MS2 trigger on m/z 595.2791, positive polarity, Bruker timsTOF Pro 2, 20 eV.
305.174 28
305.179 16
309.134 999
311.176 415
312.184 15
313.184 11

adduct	[2M+Na]+
neutral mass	286.1441
formula	C12H19FN4O3
